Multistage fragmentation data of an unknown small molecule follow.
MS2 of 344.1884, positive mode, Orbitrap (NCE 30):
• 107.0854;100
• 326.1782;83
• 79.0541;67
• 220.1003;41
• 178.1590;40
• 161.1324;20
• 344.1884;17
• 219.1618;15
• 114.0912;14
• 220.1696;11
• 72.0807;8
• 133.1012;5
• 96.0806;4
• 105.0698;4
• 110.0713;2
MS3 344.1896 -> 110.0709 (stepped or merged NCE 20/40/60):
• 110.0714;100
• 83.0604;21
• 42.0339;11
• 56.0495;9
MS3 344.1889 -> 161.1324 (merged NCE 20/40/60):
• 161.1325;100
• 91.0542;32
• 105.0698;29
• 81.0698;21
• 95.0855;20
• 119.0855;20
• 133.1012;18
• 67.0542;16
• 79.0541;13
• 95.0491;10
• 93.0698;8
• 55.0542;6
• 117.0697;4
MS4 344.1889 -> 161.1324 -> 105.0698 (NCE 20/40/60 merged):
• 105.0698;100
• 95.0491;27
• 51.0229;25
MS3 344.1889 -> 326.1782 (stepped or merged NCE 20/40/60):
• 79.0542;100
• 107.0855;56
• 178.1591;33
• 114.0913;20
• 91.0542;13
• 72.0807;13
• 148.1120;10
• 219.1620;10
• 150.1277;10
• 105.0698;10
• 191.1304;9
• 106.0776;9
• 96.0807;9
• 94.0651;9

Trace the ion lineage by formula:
C17H30NO4S+ -(C5H13NO4S)-> C12H17+ -(C4H8)-> C8H9+
C17H30NO4S+ -(H2O)-> C17H28NO3S+
{"adduct": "[M+H]+", "formula": "C17H29NO4S", "smiles": "CC(C)S(=O)(=O)CC(=O)N1CC(C)(C)OC2(CC3CCC2C3)C1"}
